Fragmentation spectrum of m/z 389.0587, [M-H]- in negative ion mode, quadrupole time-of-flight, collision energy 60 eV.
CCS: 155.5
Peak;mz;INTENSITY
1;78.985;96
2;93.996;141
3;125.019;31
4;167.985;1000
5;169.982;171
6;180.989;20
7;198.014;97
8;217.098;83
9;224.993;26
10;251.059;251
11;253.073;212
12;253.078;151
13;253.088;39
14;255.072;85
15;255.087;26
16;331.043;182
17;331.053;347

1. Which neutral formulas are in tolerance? C15H19ClN2O6S (+1.9 ppm), C23H16Cl2N2 (-7.9 ppm), C11H21Cl2N4O5P (+8.5 ppm); 217 CHNOPSFCl formulas within 10 ppm
2. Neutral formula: C15H19ClN2O6S
3. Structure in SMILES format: CS(=O)(=O)N1CCC(C(=O)Nc2ccc(OCC(=O)O)c(Cl)c2)CC1
